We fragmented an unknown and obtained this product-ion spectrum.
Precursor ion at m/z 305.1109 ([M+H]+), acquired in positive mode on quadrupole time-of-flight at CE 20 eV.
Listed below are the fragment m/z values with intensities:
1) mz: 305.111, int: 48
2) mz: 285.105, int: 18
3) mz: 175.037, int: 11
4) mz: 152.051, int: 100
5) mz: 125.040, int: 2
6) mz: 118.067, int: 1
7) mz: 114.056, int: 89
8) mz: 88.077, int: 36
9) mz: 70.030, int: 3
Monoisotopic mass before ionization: 304.1035
Which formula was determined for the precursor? C13H16F3N2O3+
What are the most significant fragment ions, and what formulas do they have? 285.105 C13H15F2N2O3+; 175.037 C8H6F3O+; 152.051 C8H7FNO+; 114.056 C5H8NO2+; 88.077 C4H10NO+
What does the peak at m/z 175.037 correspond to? C8H6F3O+
Which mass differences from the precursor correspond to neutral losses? FH (hydrogen fluoride) to 285.105
Give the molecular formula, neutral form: C13H15F3N2O3
What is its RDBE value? 6
Groups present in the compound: urea; benzene ring; morpholine; aryl fluoride
Structural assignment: O=C(NCc1c(F)cccc1OC(F)F)N1CCOCC1
Compound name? N-{[2-(difluoromethoxy)-6-fluorophenyl]methyl}morpholine-4-carboxamide
